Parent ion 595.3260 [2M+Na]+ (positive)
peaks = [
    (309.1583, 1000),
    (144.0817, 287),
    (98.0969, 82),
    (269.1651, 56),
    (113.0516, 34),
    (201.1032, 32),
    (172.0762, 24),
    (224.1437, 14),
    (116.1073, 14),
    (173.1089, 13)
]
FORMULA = C17H22N2O2
GROUPS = amide; alcohol; benzene ring; indole
SMILES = Cc1ccc2c(CC(=O)NCC3CCCC3O)c[nH]c2c1
INSTRUMENT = Bruker timsTOF Pro 2
COLLISION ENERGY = 60 eV
CCS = 240.2
